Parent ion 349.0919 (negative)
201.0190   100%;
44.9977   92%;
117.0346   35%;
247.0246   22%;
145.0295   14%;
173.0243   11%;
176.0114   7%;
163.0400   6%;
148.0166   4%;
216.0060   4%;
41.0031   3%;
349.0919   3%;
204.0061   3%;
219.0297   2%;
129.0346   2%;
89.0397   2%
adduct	[M+HCOO]-
formula	C16H16O6
class	Phenylpropanoids and polyketides / Coumarins and derivatives
np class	Shikimates and Phenylpropanoids; Coumarins; Furocoumarins
smiles	CC(C)(O)C(O)COc1c2ccoc2cc2oc(=O)ccc12
name	Oxypeucedanin
instrument	Orbitrap ID-X, MSn scans merged into one pseudo-MS2
collision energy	stepped or merged NCE 15/20/40/60
